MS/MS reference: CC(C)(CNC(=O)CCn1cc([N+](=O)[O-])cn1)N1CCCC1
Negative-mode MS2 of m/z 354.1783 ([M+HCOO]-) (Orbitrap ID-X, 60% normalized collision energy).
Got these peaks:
**above 30% of base peak** 44.998,112.015 [C3H2N3O2-]
**5-30%** 67.030 [C3H3N2-],95.024 [C4H3N2O-],121.040 [C6H5N2O-],148.027
**below 5%** 93.045 [C5H5N2-]
